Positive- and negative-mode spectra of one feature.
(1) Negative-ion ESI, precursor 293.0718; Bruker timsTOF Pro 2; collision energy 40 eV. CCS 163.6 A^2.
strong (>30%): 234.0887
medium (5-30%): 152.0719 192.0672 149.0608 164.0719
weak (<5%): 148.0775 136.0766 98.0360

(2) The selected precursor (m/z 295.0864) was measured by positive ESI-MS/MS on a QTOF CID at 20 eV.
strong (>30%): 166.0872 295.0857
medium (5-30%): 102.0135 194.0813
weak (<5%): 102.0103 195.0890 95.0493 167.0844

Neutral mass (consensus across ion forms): 294.0791 from 293.0718 as [M-H]-; 294.0791 from 295.0864 as [M+H]+
{"formula": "C12H14N4O3S", "fragments": "from the [M-H]- precursor, 192.0672 C10H10NO3-, 164.0719 C9H10NO2-, 152.0719 C8H10NO2-, 149.0608 C9H9O2-, 148.0775 C9H10NO-", "name": "2-(1,3-dioxo-octahydro-1H-isoindol-2-yl)-N-(1,3,4-thiadiazol-2-yl)acetamide", "smiles": "O=C(CN1C(=O)C2CCCCC2C1=O)Nc1nncs1"}
